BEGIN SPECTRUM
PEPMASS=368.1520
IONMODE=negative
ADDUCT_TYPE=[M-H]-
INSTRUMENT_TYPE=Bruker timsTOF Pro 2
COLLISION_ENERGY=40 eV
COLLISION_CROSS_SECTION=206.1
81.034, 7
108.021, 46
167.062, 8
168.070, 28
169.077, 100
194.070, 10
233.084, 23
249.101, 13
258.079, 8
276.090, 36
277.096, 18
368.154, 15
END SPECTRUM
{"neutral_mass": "369.1590", "fragments": "276.090 C15H10N5O-, 169.077 C11H9N2-, 108.021 C4H2N3O-", "formula": "C22H19N5O", "rdbe": "16", "groups": "amide, aniline nitrogen, benzene ring, pyridine, pyrazole", "smiles": "O=C(Nc1ccn(Cc2ccccc2)n1)c1ccc(Nc2ccncc2)cc1"}
